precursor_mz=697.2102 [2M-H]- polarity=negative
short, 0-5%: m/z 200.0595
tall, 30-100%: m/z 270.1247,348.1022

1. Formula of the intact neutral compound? C16H19N3O4S
2. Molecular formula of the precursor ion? C32H37N6O8S2-
3. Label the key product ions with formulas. 348.1022 C16H18N3O4S-, 270.1247 C15H16N3O2-
4. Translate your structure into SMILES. CS(=O)(=O)N1CCCC1CNC(=O)c1c[nH]c2ccccc2c1=O
5. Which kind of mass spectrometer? Bruker timsTOF Pro 2
6. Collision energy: 60 eV
7. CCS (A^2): 264.9
